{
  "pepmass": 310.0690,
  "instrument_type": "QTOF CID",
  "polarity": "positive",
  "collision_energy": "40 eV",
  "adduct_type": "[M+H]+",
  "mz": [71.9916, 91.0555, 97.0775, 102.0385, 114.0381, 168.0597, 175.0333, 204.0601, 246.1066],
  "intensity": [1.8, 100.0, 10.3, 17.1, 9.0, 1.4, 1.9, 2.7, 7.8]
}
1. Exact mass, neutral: 309.0606
2. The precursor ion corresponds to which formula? C13H16N3O2S2+
3. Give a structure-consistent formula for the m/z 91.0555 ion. C7H7+
4. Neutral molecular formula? C13H15N3O2S2
5. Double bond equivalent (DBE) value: 8
6. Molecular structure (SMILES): O=S(=O)(Cc1ccccc1)c1nnc(N2CCCC2)s1
